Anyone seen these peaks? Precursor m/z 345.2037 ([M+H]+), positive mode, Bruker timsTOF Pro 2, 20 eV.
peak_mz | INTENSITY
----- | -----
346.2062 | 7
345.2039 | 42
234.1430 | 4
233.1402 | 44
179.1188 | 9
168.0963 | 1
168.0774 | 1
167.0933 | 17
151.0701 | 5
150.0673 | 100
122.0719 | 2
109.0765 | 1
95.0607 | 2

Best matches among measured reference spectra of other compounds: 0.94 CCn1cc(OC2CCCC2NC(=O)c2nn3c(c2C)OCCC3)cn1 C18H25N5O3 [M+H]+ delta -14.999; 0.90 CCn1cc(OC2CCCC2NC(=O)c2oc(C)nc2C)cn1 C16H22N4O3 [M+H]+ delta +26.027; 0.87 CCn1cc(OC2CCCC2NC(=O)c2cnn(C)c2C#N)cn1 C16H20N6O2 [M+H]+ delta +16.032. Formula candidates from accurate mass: C17H24N6O2 (+1.0 ppm), C17H32N2OS2 (+2.4 ppm), C22H29FS (-2.8 ppm), C11H29ClN6O4 (+7.4 ppm); 36 CHNOPSFCl formulas within 10 ppm. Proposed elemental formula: C17H24N6O2. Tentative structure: CC(C)c1nc(C2(NC(=O)c3cnc(N(C)C)cn3)CCCC2)no1.
